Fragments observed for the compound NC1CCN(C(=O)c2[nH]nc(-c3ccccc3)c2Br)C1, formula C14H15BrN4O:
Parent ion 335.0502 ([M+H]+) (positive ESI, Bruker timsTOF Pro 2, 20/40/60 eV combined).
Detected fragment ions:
Faint [below 5%]: [104.050 / 249.998 [C10H9BrN3+] / 317.040 [C14H14BrN4+] / 318.024 [C14H13BrN3O+]]
Moderate [5-30%]: [70.067 [C4H8N+] / 113.039 / 114.047 / 115.044 / 142.051 [C9H6N2+] / 192.965 / 193.961 / 289.009 [C12H10BrN4+] / 289.994 [C12H9BrN3O+]]
Intense [above 30% of base peak]: [248.966 [C10H6BrN2O+] / 335.051 [C14H16BrN4O+]]
